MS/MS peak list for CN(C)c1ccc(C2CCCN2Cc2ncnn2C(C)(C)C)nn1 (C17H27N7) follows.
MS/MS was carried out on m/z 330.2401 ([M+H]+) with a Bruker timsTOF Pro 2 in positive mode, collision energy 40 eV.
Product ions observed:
> 30 %: 151.099 [C7H11N4+], 164.119 [C9H14N3+], 176.119 [C10H14N3+], 177.116 [C9H13N4+], 205.146 [C11H17N4+]. 5–30 %: 111.067 [C4H7N4+], 124.088 [C6H10N3+], 133.078 [C8H9N2+], 161.095 [C9H11N3+], 174.103 [C10H12N3+]. ≤ 5 %: 82.040 [C3H4N3+], 82.065 [C5H8N+], 150.103 [C8H12N3+], 188.119 [C11H14N3+], 207.161 [C11H19N4+], 274.178 [C13H20N7+].
